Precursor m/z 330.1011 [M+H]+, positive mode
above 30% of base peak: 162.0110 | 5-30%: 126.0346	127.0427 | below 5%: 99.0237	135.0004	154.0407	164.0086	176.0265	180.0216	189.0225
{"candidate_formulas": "C17H16ClN3O2 (+2.2 ppm), C9H20ClN5O4S (+4.2 ppm), C9H13FN9O2P (+7.4 ppm); 61 CHNOPSFCl formulas within 10 ppm", "formula": "C17H16ClN3O2", "fragments": "162.0110 C9H5ClN+, 127.0427 C9H5N+, 126.0346 C9H4N+", "smiles": "O=C(NC1CN(C(=O)c2ccc3ccc(Cl)cc3n2)C1)C1CC1", "instrument": "Bruker timsTOF Pro 2", "collision_energy": "60 eV", "ccs": "174.9"}
